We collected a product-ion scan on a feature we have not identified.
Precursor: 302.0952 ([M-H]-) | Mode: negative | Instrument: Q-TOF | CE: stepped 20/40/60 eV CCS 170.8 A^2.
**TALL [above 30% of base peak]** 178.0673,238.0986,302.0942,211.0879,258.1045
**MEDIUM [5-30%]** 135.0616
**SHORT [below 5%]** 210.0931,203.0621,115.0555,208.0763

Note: [M-H]- assumed; M = 302.0952 + 1.0073 = 303.1025 Da.
Accurate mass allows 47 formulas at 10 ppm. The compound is C15H14FN3O3 (+1.8 ppm, 10 rings plus double bonds).
Breaking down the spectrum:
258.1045 C14H13FN3O-, loss of carbon dioxide (CO2)
238.0986 C14H12N3O-, loss of CHFO2
211.0879 C13H11N2O-, loss of C2H2FNO2
178.0673 C10H9FNO-, loss of C5H4N2O2
135.0616 C9H8F-, loss of C6H5N3O3
Cleavage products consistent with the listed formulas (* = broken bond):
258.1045 *Cn1ccc(NC(=O)C2(c3cccc(F)c3)CC2)n1
238.0986 *Cn1ccc(NC(=O)C2(c3cccc(*)c3)CC2)n1
178.0673 *NC(=O)C1(c2cccc(F)c2)CC1
135.0616 *C1(c2cccc(F)c2)CC1
Final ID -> O=C(O)Cn1ccc(NC(=O)C2(c3cccc(F)c3)CC2)n1 | C15H14FN3O3
